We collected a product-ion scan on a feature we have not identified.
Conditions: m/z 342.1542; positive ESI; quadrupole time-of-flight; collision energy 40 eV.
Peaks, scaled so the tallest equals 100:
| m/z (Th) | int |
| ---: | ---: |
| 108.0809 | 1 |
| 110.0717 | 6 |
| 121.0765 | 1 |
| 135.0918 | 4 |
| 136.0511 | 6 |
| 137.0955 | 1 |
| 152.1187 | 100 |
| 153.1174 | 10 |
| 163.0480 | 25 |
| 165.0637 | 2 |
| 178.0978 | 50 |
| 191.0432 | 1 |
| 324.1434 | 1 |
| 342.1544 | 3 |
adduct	[M+H]+
formula	C15H18F3N5O
smiles	Cn1nc2c(c1NC(=O)Cc1ccn(CC(F)(F)F)n1)CCCC2
